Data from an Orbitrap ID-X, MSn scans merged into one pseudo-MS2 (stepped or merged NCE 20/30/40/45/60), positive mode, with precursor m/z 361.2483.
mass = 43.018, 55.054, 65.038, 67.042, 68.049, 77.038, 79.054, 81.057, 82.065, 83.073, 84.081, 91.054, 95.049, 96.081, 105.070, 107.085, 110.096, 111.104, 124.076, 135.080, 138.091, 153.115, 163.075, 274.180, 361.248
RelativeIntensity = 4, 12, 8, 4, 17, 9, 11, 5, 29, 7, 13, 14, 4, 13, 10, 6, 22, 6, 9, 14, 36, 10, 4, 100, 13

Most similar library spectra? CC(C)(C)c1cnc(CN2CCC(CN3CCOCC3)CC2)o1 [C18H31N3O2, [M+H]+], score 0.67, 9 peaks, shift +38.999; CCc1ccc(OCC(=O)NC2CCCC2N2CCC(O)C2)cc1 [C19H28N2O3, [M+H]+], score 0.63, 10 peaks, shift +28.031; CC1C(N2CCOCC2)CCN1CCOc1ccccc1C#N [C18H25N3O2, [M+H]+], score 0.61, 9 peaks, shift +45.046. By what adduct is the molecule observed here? [M+H]+. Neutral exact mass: 360.2413. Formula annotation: C21H32N2O3. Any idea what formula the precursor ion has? C21H33N2O3+. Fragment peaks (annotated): 274.180 C17H24NO2+; 138.091 C8H12NO+; 82.065 C5H8N+. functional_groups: amide; tertiary amine; benzene ring; piperidine; morpholine. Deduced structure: Cc1cc(C)cc(OCC(=O)N2CCCCC2CCN2CCOCC2)c1.
